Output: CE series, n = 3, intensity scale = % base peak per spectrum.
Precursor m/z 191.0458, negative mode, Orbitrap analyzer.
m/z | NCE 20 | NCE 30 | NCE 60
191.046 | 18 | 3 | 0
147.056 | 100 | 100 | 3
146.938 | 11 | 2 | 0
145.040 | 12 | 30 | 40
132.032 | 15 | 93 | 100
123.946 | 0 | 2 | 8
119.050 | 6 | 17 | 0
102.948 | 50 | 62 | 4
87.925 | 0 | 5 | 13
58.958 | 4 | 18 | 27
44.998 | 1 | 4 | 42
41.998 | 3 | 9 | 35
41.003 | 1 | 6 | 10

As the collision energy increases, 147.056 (C8H7N2O-) gives way to 132.032 (C7H4N2O-) as the dominant ion.
adduct	[M-H]-
formula	C9H8N2O3
smiles	c1cccc2c(=O)n(CC(=O)O)[nH]c12
